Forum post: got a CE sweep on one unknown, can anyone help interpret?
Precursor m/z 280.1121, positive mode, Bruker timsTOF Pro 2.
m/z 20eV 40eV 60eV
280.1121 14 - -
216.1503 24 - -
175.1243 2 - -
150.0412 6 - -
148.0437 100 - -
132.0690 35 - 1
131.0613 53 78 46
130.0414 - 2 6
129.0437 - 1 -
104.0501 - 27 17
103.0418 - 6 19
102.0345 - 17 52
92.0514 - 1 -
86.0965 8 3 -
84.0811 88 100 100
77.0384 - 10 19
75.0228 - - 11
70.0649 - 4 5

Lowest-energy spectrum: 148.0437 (C5H10NO2S+) on top. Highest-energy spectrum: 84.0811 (C5H10N+) on top.
What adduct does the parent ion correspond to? [M+H]+
Annotated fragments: 148.0437 C5H10NO2S+; 132.0690 C8H8N2+; 131.0613 C8H7N2+; 104.0501 C7H6N+; 103.0418 C7H5N+; 102.0345 C7H4N+; 84.0811 C5H10N+; 77.0384 C6H5+
Neutral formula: C13H17N3O2S
Any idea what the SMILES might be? CN(c1cccc(C#N)c1)S(=O)(=O)N1CCCCC1
Annotated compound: N-(3-cyanophenyl)-N-methylpiperidine-1-sulfonamide
